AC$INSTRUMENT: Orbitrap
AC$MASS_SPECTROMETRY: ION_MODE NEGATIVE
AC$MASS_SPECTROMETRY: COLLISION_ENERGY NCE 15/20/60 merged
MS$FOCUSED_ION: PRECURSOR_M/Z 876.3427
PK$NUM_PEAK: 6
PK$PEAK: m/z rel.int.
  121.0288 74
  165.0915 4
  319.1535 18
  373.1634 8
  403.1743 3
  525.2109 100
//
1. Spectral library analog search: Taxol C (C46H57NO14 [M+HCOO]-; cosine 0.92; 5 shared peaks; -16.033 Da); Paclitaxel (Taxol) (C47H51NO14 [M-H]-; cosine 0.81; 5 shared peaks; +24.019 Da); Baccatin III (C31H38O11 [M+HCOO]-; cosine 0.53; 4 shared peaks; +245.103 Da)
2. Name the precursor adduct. [M+HCOO]-
3. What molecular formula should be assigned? C45H53NO14
4. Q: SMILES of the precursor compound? CC=C(C)C(=O)NC(c1ccccc1)C(O)C(=O)OC1CC2(O)C(OC(=O)c3ccccc3)C3C4(OC(C)=O)COC4CC(O)C3(C)C(=O)C(OC(C)=O)C(=C1C)C2(C)C
5. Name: Cephalomannine
6. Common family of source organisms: Taxaceae
